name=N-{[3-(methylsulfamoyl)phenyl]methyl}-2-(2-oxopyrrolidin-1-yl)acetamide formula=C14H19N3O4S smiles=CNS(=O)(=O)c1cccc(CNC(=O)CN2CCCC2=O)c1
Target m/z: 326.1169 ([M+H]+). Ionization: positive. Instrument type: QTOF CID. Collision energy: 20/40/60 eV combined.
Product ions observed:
mz | Rel. Int. | Annotation
98.0605 | 100 | C5H8NO+
126.0555 | 56 | C6H8NO2+
70.0655 | 14 | C4H8N+
91.0545 | 7 | C7H7+
326.1172 | 4 | C14H20N3O4S+
69.0340 | 4 | C4H5O+
